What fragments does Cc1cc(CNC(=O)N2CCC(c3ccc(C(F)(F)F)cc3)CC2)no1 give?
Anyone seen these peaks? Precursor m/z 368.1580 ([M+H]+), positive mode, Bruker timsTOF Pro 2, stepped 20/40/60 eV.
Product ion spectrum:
strong, over 30%: 159.042 / 185.058 / 213.089 / 230.116 / 256.095 / 368.159
medium, 5 to 30%: 96.045 / 109.045 / 129.070 / 139.051 / 165.052 / 173.063 / 193.083 / 199.073
weak, up to 5%: 144.094 / 228.100
Collision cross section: 191.1
